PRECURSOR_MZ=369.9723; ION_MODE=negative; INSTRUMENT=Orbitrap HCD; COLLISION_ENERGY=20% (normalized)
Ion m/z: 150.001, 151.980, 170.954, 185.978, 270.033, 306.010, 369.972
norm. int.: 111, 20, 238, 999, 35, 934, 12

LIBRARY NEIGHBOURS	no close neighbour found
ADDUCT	[M-H]-
NEUTRAL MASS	370.9801
CANDIDATE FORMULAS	C9H6ClF3N5O4P (-0.6 ppm), C13H3FN7O2PS (+1.4 ppm), C13H10ClN3O4S2 (-1.5 ppm), C11H4ClF2N7O2S (-2.2 ppm); 66 CHNOPSFCl formulas within 5 ppm
FORMULA	C13H10ClN3O4S2
FRAGMENTS	306.010 C13H9ClN3O2S-, 270.033 C13H8N3O2S-
NAME	Lornoxicam
SMILES	C1(C(=O)Nc2ccccn2)=C(O)c2sc(Cl)cc2S(=O)(=O)N1C
